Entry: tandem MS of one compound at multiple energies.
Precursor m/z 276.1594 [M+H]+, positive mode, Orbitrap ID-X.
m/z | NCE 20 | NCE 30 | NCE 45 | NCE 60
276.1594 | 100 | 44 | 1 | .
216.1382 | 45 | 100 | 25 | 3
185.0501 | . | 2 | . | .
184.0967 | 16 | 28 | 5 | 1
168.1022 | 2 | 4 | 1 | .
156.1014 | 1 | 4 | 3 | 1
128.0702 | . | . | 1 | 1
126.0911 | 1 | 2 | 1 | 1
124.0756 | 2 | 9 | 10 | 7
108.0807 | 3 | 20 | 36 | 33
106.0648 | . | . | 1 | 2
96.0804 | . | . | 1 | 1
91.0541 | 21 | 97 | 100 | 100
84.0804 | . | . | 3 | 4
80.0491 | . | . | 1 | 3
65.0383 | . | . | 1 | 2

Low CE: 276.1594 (C16H22NO3+) most intense. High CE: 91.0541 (C7H7+) most intense.
FRAGMENTS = 216.1382 C14H18NO+, 184.0967 C9H14NO3+, 124.0756 C7H10NO+, 108.0807 C7H10N+, 91.0541 C7H7+
FORMULA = C16H21NO3
SMILES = COC(=O)C12CCCN1CC(OCc1ccccc1)C2
